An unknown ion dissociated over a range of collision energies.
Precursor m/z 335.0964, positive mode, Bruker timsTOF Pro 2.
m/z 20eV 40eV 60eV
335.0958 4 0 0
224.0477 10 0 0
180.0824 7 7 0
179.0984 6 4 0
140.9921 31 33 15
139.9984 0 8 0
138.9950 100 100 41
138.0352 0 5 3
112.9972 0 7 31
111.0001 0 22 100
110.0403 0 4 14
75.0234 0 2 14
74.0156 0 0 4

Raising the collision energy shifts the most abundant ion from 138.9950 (C7H4ClO+) to 111.0001 (C6H4Cl+).
Adduct	[M+H]+
Fragments	138.9950 C7H4ClO+, 111.0001 C6H4Cl+, 110.0403 C6H5FN+, 75.0234 C6H3+
Formula	C17H16ClFN2O2
Smiles	Clc1ccc(C(=O)NCCCC(=O)Nc2ccc(F)cc2)cc1
Name	4-[(4-chlorophenyl)formamido]-N-(4-fluorophenyl)butanamide
